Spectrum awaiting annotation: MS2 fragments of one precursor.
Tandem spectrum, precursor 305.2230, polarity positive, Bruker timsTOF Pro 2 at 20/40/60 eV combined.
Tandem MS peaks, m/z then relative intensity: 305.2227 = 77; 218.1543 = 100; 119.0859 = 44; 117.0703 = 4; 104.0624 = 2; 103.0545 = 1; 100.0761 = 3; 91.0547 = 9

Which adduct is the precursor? [M+H]+
Interpreted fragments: 218.1543 C14H20NO+, 119.0859 C9H11+, 117.0703 C9H9+, 100.0761 C5H10NO+, 91.0547 C7H7+
Peak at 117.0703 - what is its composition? C9H9+
What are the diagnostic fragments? 100.0761 = methylene-morpholinium, 91.0547 = benzyl/tropylium
Formula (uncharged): C18H28N2O2
Present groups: amide, tertiary amine, benzene ring, morpholine
Proposed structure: CCc1ccc(CC(=O)NC(C)CCN2CCOCC2)cc1
So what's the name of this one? 2-(4-ethylphenyl)-N-[4-(morpholin-4-yl)butan-2-yl]acetamide
